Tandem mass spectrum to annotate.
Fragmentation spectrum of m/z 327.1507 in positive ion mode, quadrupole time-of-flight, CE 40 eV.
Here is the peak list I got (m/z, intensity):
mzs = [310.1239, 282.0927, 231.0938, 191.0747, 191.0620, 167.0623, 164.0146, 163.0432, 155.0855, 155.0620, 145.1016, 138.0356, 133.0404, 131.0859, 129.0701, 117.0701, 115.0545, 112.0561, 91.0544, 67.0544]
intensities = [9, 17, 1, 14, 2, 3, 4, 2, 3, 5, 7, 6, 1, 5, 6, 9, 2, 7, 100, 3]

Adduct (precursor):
[M+H]+
Report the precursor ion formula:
C19H20FN2O2+
Composition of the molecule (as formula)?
C19H19FN2O2
What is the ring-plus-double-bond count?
11
Structure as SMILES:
NC(=O)c1cc(NC(=O)C2(Cc3ccccc3)CCC2)ccc1F
